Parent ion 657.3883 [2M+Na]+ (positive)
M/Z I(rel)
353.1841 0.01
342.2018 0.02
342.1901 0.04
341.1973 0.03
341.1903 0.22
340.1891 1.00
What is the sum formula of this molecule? C19H27NO3. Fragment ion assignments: 340.1891 C19H27NNaO3+. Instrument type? Bruker timsTOF Pro 2. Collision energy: 20 eV. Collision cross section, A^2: 248.6.
